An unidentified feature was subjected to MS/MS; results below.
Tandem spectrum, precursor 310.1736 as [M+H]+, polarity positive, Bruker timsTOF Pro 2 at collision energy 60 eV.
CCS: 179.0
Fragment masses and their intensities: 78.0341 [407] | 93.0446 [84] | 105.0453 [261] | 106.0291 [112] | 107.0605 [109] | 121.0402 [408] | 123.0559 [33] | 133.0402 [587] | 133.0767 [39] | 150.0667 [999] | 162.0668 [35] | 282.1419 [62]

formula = C16H21F2N3O
smiles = O=C(NC1(C(F)F)CCCCC1)c1ccc(N2CCC2)nc1
